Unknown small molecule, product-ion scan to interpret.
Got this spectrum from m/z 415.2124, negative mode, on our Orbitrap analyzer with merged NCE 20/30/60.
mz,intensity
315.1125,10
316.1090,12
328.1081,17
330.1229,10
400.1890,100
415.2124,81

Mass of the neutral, [M-H]- basis: 415.2124 + 1.0073 = 416.2197 Da
Tolerance 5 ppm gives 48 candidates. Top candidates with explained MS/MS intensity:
C20H29ClN8 -1.7 ppm, 92%
C17H38ClFN4S2 -3.3 ppm, 100%
C17H29F5N4O2 -3.3 ppm, 94%
C25H28N4O2 -3.7 ppm, 100%
C16H30FN8O2P -4.0 ppm, 94%
Parsimony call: C25H28N4O2 (-3.7 ppm, RDBE 14) beats C17H38ClFN4S2, which covers the fragments equally but needs more heteroatom kinds.
Peak-by-peak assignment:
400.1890 C24H24N4O2-, loss of a methyl radical (CH3)
330.1229 C20H16N3O2-, loss of C5H11N
328.1081 C20H14N3O2-, loss of C5H13N
316.1090 C19H14N3O2-, loss of C6H13N
315.1125 C20H15N2O2-, loss of C5H12N2
This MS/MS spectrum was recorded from COc1ccc(NC(=O)c2ccc(-c3ccncc3)c(C)c2)cc1N1CCN(C)CC1, which has the formula C25H28N4O2.
